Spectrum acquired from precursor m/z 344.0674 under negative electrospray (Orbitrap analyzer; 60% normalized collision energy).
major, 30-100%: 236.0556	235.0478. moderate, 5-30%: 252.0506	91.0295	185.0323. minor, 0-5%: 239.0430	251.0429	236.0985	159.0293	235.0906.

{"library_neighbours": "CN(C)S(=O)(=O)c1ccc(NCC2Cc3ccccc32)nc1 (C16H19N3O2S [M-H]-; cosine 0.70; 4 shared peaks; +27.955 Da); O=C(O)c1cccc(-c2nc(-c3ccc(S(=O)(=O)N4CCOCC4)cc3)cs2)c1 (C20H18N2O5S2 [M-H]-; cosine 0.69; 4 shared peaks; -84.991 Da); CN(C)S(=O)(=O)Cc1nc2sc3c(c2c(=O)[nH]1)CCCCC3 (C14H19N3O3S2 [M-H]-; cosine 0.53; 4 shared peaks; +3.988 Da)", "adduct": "[M-H]-", "neutral_mass": "345.0759", "formula": "C14H14F3N3O2S", "rdbe": "8", "smiles": "CN(C)S(=O)(=O)c1ccc(Nc2cccc(C(F)(F)F)c2)nc1"}
